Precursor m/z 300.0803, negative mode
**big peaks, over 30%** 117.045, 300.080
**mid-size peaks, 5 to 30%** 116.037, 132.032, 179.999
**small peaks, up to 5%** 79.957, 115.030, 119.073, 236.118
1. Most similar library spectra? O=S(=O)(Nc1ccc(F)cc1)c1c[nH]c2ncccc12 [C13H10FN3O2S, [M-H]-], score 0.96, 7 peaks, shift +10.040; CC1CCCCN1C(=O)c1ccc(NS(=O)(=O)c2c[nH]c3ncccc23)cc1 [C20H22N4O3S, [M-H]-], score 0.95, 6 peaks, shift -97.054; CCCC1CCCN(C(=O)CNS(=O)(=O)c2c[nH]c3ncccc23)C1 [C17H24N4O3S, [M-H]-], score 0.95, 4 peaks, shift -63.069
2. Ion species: [M-H]-
3. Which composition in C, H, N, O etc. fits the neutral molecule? C15H15N3O2S
4. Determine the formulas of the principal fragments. 179.999 C7H4N2O2S-; 117.045 C7H5N2-; 116.037 C7H4N2-
5. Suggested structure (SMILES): CCc1cccc(NS(=O)(=O)c2c[nH]c3ncccc23)c1
6. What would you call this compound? N-(3-ethylphenyl)-1H-pyrrolo[2,3-b]pyridine-3-sulfonamide
7. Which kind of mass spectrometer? Orbitrap ID-X
8. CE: stepped or merged NCE 20/30/60
